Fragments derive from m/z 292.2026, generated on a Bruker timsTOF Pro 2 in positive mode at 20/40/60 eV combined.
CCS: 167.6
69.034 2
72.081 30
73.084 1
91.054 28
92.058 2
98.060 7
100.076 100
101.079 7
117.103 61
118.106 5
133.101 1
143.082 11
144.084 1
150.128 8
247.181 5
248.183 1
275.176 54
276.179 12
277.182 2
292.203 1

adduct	[M+H]+
candidate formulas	C16H25N3O2 (+2.2 ppm), C9H22FN9O (+7.5 ppm), C13H29N3O2S (-9.4 ppm); 8 CHNOPSFCl formulas within 10 ppm
formula	C16H25N3O2
fragments	275.176 C16H23N2O2+, 117.103 C5H13N2O+, 100.076 C5H10NO+, 91.054 C7H7+, 72.081 C4H10N+
diagnostic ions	91.054 = benzyl/tropylium
smiles	CC(CCc1ccccc1)NC(=O)NCC(C)(C)C(N)=O
name	2,2-dimethyl-3-{[(4-phenylbutan-2-yl)carbamoyl]amino}propanamide
